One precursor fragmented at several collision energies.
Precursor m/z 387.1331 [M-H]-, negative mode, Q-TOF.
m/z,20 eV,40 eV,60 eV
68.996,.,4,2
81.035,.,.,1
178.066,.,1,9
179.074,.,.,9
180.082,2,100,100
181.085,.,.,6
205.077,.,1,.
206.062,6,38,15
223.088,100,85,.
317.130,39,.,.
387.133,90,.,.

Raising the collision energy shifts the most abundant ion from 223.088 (C14H11N2O-) to 180.082 (C13H10N-).
FORMULA	C21H19F3N2O2
SMILES	O=C(Cc1cccc2c1[nH]c1ccccc12)N1CC2CC1CC2(O)C(F)(F)F
